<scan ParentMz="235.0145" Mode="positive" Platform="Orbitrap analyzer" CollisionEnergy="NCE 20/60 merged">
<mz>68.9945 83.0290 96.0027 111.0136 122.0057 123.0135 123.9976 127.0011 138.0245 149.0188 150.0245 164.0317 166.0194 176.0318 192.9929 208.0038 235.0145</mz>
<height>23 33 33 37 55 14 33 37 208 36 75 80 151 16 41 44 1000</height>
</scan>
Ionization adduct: [M+H]+. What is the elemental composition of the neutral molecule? C8H5F3N2OS. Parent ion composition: C8H6F3N2OS+. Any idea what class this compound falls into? Organoheterocyclic compounds > Benzothiazoles. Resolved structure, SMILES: Nc1nc2ccc(OC(F)(F)F)cc2s1. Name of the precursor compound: riluzole.
